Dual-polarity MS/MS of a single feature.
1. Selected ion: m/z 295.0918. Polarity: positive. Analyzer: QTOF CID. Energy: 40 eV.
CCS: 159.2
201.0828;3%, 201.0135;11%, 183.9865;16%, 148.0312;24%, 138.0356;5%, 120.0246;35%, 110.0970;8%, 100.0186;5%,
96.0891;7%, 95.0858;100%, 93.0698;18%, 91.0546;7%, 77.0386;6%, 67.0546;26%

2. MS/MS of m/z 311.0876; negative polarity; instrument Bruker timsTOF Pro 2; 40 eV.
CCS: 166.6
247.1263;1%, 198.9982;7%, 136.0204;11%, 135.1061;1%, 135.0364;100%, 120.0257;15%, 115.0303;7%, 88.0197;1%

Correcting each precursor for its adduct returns 312.0951 from 295.0918 as [M+H-H2O]+, 312.0949 from 311.0876 as [M-H]-.
- Assigned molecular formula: C14H17FN2O3S
- Determine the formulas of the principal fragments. from the [M-H]- precursor, 198.9982 C7H4FN2O2S-, 120.0257 C7H3FN-
- What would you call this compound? 2-cyano-3-fluoro-N-[2-(hydroxymethyl)-2-methylcyclopentyl]benzene-1-sulfonamide
- Structure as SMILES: CC1(CO)CCCC1NS(=O)(=O)c1cccc(F)c1C#N
